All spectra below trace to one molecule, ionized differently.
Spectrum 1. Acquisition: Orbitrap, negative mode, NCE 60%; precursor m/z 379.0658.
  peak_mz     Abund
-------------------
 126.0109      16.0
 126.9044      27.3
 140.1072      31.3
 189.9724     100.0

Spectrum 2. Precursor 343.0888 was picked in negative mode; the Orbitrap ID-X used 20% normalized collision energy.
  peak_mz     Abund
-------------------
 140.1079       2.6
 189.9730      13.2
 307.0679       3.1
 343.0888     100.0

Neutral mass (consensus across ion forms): 344.0964 from 379.0658 as [M+Cl]-, 344.0961 from 343.0888 as [M-H]-
{"formula": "C15H21ClN2O3S", "fragments": "from the [M-H]- precursor, 189.9730 C6H5ClNO2S-", "smiles": "CC1CCN(C(=O)CCNS(=O)(=O)c2ccc(Cl)cc2)CC1"}
